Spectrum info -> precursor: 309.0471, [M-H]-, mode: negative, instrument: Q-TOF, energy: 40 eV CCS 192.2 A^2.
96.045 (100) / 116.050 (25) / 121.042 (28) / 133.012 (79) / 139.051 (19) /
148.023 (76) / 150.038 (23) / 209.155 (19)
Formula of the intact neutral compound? C14H15ClN2O2S
Can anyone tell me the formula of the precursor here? C14H14ClN2O2S-
Which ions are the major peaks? 150.038 C8H8NS-; 148.023 C8H6NS-; 139.051 C6H7N2O2-; 133.012 C8H5S-; 96.045 C5H6NO-
Proposed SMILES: Cc1noc(C)c1C(=O)NC1CCCc2sc(Cl)cc21
Substance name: N-(2-chloro-4,5,6,7-tetrahydro-1-benzothiophen-4-yl)-3,5-dimethyl-1,2-oxazole-4-carboxamide
